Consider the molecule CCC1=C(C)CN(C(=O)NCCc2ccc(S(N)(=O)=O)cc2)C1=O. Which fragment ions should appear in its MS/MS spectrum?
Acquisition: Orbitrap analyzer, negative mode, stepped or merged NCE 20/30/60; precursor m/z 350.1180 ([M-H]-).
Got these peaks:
225.033 (1.00)
177.035 (0.20)
41.998 (0.15)
282.130 (0.15)
350.117 (0.15)
124.076 (0.09)
149.040 (0.09)
133.045 (0.03)
169.019 (0.03)
79.981 (0.02)
262.125 (0.02)
